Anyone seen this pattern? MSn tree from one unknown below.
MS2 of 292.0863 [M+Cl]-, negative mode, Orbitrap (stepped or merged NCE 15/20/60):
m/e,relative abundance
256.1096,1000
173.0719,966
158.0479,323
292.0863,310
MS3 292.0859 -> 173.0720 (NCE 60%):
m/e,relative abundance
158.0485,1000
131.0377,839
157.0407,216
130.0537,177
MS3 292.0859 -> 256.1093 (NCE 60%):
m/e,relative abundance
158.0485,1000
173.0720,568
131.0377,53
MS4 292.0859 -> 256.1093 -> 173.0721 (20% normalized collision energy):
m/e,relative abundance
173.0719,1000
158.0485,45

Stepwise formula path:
C14H15ClN3O2- -(C4H6ClNO)-> C10H9N2O-
C14H15ClN3O2- -(ClH)-> C14H14N3O2- -(C4H5NO)-> C10H9N2O-
Give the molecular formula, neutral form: C14H15N3O2. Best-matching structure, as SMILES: Cn1c(=O)ccc2ccc(NC(=O)NC3CC3)cc21.
